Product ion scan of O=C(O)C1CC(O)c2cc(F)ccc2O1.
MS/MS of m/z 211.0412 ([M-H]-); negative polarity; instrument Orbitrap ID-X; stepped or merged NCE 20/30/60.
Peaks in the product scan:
<pre>
{41.003, 0.03}
{71.013, 0.07}
{91.018, 0.15}
{111.025, 1.00}
{139.020, 0.97}
{149.040, 0.02}
{167.051, 0.10}
{211.041, 0.56}
</pre>
